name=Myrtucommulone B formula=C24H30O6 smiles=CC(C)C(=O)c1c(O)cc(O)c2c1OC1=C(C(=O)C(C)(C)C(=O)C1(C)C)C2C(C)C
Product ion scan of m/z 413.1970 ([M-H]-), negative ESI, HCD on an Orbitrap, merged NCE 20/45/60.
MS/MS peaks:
147.0448 3 C9H7O2-
285.0752 2 C16H13O5-
297.0379 2
311.0538 3
337.1062 12 C20H17O5-
340.0932 3 C19H16O6-
355.1163 100 C20H19O6-
369.0772 2
413.1952 50 C24H29O6-
